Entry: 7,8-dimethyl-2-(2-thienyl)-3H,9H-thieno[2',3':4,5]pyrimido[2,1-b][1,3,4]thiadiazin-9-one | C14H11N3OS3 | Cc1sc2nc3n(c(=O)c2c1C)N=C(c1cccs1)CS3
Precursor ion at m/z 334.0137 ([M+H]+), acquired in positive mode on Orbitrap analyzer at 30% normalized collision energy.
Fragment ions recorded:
> 166.032 = 100
> 275.031 = 44
> 334.014 = 23 <C14H12N3OS3+>
> 225.015 = 21 <C9H9N2OS2+>
> 191.027 = 4
> 79.021 = 2
